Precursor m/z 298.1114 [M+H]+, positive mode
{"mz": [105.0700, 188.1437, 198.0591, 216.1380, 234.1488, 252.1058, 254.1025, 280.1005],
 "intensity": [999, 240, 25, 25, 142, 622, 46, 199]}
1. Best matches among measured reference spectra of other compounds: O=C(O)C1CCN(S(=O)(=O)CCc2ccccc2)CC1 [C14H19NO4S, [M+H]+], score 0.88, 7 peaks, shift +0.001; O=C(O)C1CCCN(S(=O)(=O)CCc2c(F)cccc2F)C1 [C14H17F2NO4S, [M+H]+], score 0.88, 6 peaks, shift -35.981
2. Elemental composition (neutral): C14H19NO4S
3. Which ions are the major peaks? 280.1005 C14H18NO3S+; 252.1058 C13H18NO2S+; 105.0700 C8H9+
4. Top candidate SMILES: O=C(O)C1CCCN(S(=O)(=O)CCc2ccccc2)C1
5. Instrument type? Bruker timsTOF Pro 2
6. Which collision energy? 20 eV
7. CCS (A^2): 157.8
